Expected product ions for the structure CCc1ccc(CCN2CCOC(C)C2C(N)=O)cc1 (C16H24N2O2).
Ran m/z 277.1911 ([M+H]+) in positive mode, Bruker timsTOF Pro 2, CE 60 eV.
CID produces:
77.039	23
79.055	24
91.055	24
103.055	23
105.070	100
115.055	2
117.070	5
131.086	3
133.102	7
CCS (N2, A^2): 164.4
